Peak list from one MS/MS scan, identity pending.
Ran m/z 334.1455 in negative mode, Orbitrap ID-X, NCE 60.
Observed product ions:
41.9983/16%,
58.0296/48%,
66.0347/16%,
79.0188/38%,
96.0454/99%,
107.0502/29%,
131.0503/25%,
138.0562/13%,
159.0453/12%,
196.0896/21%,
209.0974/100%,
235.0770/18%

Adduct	[M-H]-
Formula	C21H21NO3
Smiles	Cc1ccc(O)c(C(CC(=O)NCc2ccco2)c2ccccc2)c1
